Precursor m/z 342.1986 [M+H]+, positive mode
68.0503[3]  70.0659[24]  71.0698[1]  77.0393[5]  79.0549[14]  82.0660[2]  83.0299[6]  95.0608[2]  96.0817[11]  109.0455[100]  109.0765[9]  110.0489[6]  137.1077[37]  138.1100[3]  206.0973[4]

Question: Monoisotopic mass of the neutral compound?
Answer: 341.1903
Question: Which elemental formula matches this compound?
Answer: C20H24FN3O
Question: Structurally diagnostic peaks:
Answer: 109.0455 = fluorobenzyl, 70.0659 = pyrrolinium (proline/pyrrolidine immonium)
Question: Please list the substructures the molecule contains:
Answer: amide, benzene ring, pyrrolidine, imidazole, aryl fluoride
Question: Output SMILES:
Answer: Cc1nc2c(n1C1CCN(C(=O)Cc3ccc(F)cc3)C1)CCCC2
Question: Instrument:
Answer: Bruker timsTOF Pro 2
Question: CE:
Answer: 60 eV
Question: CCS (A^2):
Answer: 181.2
